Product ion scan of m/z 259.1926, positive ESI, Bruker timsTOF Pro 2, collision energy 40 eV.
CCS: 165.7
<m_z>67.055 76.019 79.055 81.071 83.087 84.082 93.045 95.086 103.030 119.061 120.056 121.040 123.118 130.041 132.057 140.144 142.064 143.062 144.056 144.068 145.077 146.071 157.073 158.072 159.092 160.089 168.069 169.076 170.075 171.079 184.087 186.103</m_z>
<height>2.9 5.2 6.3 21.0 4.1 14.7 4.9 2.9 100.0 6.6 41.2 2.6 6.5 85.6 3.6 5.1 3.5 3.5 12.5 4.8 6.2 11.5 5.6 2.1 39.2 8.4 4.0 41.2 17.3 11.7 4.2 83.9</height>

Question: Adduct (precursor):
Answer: [M+H]+
Question: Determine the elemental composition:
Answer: C15H22N4
Question: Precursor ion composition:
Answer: C15H23N4+
Question: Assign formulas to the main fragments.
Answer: 186.103 C11H12N3+; 169.076 C11H9N2+; 130.041 C7H4N3+; 120.056 C6H6N3+; 103.030 C6H3N2+
Question: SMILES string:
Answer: CC1(C)CC(Nc2ncccc2C#N)CC(C)(C)N1
